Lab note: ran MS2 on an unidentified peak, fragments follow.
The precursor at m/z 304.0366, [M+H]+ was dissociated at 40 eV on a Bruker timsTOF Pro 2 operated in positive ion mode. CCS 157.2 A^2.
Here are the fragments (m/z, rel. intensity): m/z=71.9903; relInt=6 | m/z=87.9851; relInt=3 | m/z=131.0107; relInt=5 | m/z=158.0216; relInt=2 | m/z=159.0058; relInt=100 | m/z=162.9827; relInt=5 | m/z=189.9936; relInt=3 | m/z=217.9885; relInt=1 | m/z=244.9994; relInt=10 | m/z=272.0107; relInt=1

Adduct [M+H]+ -> M = 304.0366 - 1.0073 = 303.0293 Da
Mass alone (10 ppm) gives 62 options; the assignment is C11H8F3N3O2S, error +1.3 ppm, RDBE 8.
Interpreting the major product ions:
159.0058 C7H2F3O+, loss of C4H7N3OS
131.0107 C6H2F3+, loss of C5H7N3O2S
Compound: C(=O)(Nc1nc(COC)ns1)c1cc(F)c(F)cc1F; Formula: C11H8F3N3O2S
